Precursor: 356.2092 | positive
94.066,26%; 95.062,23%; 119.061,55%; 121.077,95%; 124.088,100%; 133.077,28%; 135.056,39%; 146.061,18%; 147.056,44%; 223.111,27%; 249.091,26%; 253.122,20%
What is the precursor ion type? [M+H]+
Formula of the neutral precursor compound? C19H25N5O2
Key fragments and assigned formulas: 147.056 C8H7N2O+, 135.056 C7H7N2O+, 124.088 C6H10N3+, 121.077 C7H9N2+, 119.061 C7H7N2+
What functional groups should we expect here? amide; lactam; primary amine; benzene ring; pyrazole
Structure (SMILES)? Cc1cc(CN)cc(NC(=O)C2CCC(=O)N(C)C2c2cnn(C)c2)c1
Instrument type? Bruker timsTOF Pro 2
Energy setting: 60 eV
Collision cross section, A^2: 187.0
